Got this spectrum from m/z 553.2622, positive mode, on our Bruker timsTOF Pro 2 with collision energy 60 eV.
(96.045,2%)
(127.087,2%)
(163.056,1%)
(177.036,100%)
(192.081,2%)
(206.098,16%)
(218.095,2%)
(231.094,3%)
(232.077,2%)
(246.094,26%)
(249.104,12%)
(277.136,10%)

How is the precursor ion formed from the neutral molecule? [2M+H]+
Neutral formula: C15H17FN2O2
What's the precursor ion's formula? C30H35F2N4O4+
Substructure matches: amide, secondary amine, benzene ring, pyrrolidine, furan, aryl fluoride
Write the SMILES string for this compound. CNC1CCN(C(=O)c2cc3c(C)ccc(F)c3o2)C1
Name: 1-(7-fluoro-4-methyl-1-benzofuran-2-carbonyl)-N-methylpyrrolidin-3-amine
